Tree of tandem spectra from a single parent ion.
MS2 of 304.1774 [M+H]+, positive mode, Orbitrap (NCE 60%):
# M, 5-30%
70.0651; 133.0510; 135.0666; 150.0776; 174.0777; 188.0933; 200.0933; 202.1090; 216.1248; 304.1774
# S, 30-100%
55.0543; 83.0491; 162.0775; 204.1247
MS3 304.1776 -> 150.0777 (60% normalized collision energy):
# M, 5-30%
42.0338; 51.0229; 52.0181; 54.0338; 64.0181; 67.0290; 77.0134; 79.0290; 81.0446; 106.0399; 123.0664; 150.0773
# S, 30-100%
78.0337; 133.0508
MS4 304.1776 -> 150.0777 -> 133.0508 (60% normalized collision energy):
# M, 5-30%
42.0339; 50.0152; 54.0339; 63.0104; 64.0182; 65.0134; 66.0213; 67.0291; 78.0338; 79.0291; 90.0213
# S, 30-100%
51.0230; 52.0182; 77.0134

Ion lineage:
C15H22N5O2+ -(C9H14O2)-> C6H8N5+ -(H3N)-> C6H5N4+
1. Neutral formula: C15H21N5O2
2. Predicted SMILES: Cn1ncc2c(N3CC(C)(C)OC4(CCOC4)C3)ncnc21
